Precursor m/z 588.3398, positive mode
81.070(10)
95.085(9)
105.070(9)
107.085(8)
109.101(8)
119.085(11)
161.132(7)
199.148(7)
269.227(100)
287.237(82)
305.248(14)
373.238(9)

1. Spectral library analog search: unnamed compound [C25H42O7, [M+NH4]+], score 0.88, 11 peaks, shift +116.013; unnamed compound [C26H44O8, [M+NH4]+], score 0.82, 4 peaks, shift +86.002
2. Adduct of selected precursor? [M+NH4]+
3. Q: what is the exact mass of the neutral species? 570.3040
4. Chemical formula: C29H46O11
5. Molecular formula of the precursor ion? C29H50NO11+
6. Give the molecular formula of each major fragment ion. 305.248 C20H33O2+, 287.237 C20H31O+, 269.227 C20H29+, 119.085 C9H11+, 81.070 C6H9+
7. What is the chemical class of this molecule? Prenol lipids / Terpene glycosides
8. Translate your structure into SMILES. C(CC1C(=C)C(OC2OC(CO)C(O)C(O)C2O)CC2C(C)(C)C(O)CCC12C)C(C)=CCOC(=O)CC(=O)O
9. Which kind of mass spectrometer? Orbitrap ID-X
10. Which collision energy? stepped or merged NCE 15/20/60
